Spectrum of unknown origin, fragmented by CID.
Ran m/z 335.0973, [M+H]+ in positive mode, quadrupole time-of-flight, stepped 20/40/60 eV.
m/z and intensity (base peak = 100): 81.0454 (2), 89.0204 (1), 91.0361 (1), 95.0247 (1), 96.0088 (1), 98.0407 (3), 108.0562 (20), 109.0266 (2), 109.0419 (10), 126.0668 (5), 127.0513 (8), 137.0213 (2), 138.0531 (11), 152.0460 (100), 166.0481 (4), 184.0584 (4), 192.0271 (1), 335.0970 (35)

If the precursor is [M+H]+, then M = 335.0973 - 1.0073 = 334.0900 Da.
Mass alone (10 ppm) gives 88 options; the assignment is C12H13F3N4O4, error +3.4 ppm, RDBE 7.
MS2 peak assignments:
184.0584 C6H9F3NO2+, loss of C6H5N3O2
166.0481 C6H7F3NO+, loss of C6H7N3O3
152.0460 C6H6N3O2+, loss of C6H8F3NO2
138.0531 C5H7F3N+, loss of C7H7N3O4
108.0562 C5H6N3+, loss of C7H8F3NO4
Likely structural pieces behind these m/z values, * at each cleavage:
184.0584 *N1CC(C(=O)O)C(C(F)(F)F)C1
152.0460 *C(=O)Nc1ccnc(OC)n1
138.0531 *C1CN(*)CC1C(F)(F)F
The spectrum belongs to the C12H13F3N4O4 compound COc1nccc(NC(=O)N2CC(C(=O)O)C(C(F)(F)F)C2)n1.
